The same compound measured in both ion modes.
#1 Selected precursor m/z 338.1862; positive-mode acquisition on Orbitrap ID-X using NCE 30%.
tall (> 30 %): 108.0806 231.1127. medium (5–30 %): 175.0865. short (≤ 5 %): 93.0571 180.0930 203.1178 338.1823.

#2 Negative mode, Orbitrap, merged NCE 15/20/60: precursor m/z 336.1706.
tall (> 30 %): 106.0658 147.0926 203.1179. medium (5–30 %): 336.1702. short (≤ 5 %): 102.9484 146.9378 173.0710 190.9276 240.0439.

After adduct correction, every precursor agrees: 337.1789 from 338.1862 as [M+H]+, 337.1779 from 336.1706 as [M-H]-.
What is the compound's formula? C20H23N3O2. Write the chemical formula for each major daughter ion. from the [M+H]+ precursor, 231.1127 C13H15N2O2+, 175.0865 C10H11N2O+, 108.0806 C7H10N+. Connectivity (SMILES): c1(NC(=O)Nc2cccc(C)c2)ccc2c(c1)N(C(=O)CC)CCC2.
